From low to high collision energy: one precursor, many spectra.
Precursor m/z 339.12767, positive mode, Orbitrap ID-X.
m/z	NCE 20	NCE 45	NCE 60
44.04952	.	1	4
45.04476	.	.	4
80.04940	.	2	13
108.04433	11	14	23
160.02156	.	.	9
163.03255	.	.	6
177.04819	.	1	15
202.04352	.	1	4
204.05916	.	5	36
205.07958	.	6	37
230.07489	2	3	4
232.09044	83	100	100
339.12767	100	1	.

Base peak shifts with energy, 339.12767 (C18H19N4OS+) first, then 232.09044 (C12H14N3S+) at the top of the ramp.
Which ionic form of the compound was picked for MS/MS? [M+H]+. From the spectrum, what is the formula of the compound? C18H18N4OS. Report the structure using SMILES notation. c1cnc2c(c1)CN(c1ncnc3sc4c(c13)CCCC4)CCO2.
